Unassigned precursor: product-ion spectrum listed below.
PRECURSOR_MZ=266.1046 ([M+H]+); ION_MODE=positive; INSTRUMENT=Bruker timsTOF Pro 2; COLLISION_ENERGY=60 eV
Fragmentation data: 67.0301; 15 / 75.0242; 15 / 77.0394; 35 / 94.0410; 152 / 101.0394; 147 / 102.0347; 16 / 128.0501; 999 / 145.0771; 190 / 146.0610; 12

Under [M+H]+, neutral M equals 266.1046 - 1.0073 = 265.0973 Da.
Mass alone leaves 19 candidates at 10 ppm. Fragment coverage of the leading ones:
C11H12FN5O2 -0.7 ppm, 100%
C12H16N3O2P -2.6 ppm, 100%
C14H11N5O +3.6 ppm, 100%
Result: C14H11N5O (+3.6 ppm, RDBE 12). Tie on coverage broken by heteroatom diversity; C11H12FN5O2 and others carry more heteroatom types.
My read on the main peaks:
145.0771 C9H9N2+, loss of C5H3N3O
128.0501 C9H6N+, loss of C5H6N4O
94.0410 C4H4N3+, loss of C10H8N2O
77.0394 C6H5+, loss of C8H7N5O; phenyl
Observed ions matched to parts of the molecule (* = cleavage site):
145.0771 *Nc1ccc2ccccc2n1
128.0501 *c1ccc2ccccc2n1
94.0410 *c1nccnc1N
The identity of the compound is Nc1nccnc1C(=O)Nc1ccc2ccccc2n1, formula C14H11N5O.
